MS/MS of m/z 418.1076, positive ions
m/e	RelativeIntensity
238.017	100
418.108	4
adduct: [M+H]+
formula: C19H19N3O6S
fragments: 238.017 C10H8NO4S+
rdbe: 12
smiles: O=C(c1cccc(N2C(=O)CCS2(=O)=O)c1)N1CCN(C(=O)c2ccco2)CC1
instrument: Orbitrap ID-X
collision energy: 30% (normalized)
